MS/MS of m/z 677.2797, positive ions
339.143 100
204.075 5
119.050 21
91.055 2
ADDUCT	[2M+H]+
FORMULA	C16H17F3N4O
RDBE	9
SMILES	Cc1cccc(C(=O)NCc2nnc3n2CCC(C(F)(F)F)C3)c1
NAME	3-methyl-N-{[7-(trifluoromethyl)-5H,6H,7H,8H-[1,2,4]triazolo[4,3-a]pyridin-3-yl]methyl}benzamide
INSTRUMENT	Bruker timsTOF Pro 2
COLLISION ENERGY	stepped 20/40/60 eV
CCS	245.4
